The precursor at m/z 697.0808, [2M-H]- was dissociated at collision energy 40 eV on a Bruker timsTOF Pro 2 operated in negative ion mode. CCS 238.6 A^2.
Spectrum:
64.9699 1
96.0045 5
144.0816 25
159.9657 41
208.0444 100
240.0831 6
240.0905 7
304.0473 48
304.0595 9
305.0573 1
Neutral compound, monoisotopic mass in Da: 349.0442
Ion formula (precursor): C32H29N2O8S4-
Interpreted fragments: 304.0473 C15H14NO2S2-; 208.0444 C10H10NO2S-; 159.9657 C5H4O2S2-; 144.0816 C10H10N-; 96.0045 C5H4S-
What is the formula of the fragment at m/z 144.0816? C10H10N-
Anyone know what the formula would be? C16H15NO4S2
What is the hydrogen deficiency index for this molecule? 10
Groups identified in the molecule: carboxylic acid, aniline nitrogen, sulfonamide, benzene ring, thiophene
Inferred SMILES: s1c(CC(=O)O)ccc1S(=O)(=O)N1CC2(CC2)c2ccccc21
